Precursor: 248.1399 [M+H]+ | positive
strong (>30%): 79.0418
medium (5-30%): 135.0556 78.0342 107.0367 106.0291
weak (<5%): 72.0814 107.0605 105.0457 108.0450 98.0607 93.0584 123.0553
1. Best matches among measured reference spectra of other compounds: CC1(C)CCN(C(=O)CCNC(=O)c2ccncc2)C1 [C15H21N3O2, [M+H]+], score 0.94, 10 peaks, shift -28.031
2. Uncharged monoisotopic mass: 247.1321
3. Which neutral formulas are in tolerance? C13H17N3O2 (+2.2 ppm), C10H18FN3O3 (-2.4 ppm), C12H22ClNO2 (-5.2 ppm), C8H18ClN7 (+5.7 ppm), C8H17F4N3O (+7.5 ppm); 6 CHNOPSFCl formulas within 10 ppm
4. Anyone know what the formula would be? C13H17N3O2
5. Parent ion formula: C13H18N3O2+
6. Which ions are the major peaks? 135.0556 C7H7N2O+, 107.0367 C6H5NO+, 106.0291 C6H4NO+, 79.0418 C5H5N+, 78.0342 C5H4N+
7. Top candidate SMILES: O=C(NCCC(=O)N1CCCC1)c1ccncc1
8. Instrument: Bruker timsTOF Pro 2
9. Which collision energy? 60 eV
10. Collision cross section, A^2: 166.4
